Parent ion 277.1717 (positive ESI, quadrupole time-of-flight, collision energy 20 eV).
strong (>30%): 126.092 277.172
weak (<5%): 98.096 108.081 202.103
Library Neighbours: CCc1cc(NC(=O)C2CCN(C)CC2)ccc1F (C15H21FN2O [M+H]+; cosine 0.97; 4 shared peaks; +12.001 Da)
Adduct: [M+H]+
Candidate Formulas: C13H22F2N2O2 (-1.8 ppm), C16H21FN2O (+2.3 ppm), C19H20N2 (+6.4 ppm); 13 CHNOPSFCl formulas within 10 ppm
Formula: C16H21FN2O
Groups: amide; tertiary amine; benzene ring; piperidine; aryl fluoride
Smiles: CN1CCC(C(=O)NC2CC2c2cccc(F)c2)CC1
